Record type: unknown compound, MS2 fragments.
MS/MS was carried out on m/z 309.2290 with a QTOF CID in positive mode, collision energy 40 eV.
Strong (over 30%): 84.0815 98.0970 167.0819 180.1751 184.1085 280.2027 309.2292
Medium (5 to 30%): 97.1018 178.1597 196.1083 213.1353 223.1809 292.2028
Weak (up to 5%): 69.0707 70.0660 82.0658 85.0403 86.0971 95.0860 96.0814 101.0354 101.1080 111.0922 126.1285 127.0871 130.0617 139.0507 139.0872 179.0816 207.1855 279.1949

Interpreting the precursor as [M+H]+ gives M = 309.2290 - 1.0073, i.e. 308.2217 Da.
We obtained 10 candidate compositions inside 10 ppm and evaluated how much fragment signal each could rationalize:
C9H28N10S -0.6 ppm, 40%
C16H28N4O2 +1.6 ppm, 89%
C11H29ClN8 +4.4 ppm, 35%
C9H25FN10O +6.6 ppm, 29%
C14H27F3N4 +9.5 ppm, 45%
Evidence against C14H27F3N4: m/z 184.1085 is matched only by C8H14N3O2+ from C16H28N4O2.
Looks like C16H28N4O2 is the answer: fragments fit, +1.6 ppm, RDBE 5.
Explained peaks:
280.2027 C15H26N3O2+, loss of CH3N
213.1353 C9H17N4O2+, loss of C7H12
184.1085 C8H14N3O2+, loss of C8H15N
180.1751 C12H22N+, loss of C4H7N3O2
167.0819 C8H11N2O2+, loss of C8H18N2
98.0970 C6H12N+, loss of C10H17N3O2
84.0815 C5H10N+, loss of C11H19N3O2; tetrahydropyridinium (piperidine type)
Annotation: C1CCCCC1CN1CCC(NC(=O)C2CNC(=O)N2)CC1, C16H28N4O2
